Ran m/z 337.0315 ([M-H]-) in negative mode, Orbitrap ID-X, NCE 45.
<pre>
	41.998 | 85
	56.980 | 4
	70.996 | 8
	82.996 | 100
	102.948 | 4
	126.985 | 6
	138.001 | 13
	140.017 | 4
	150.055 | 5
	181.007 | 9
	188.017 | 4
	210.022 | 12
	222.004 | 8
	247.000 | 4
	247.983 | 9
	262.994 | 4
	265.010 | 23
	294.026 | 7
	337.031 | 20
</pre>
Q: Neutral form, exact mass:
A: 338.0395
Q: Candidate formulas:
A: C8H17Cl2FN4O3S (+1.6 ppm), C14H14N2O4S2 (-2.1 ppm), C9H14F3O8P (+2.8 ppm), C11H15O10P (-4.5 ppm); 62 CHNOPSFCl formulas within 5 ppm
Q: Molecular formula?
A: C14H14N2O4S2
Q: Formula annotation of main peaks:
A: 265.010 C11H9N2O2S2-; 247.983 C11H6NO2S2-; 222.004 C10H8NOS2-; 210.022 C9H8NO3S-; 181.007 C7H5N2O2S-; 138.001 C6H4NOS-; 82.996 C4H3S-; 41.998 CNO-
Q: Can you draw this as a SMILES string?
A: c1(C(N)=O)sc(NC(=O)c2cccs2)c(C(=O)OCC)c1C
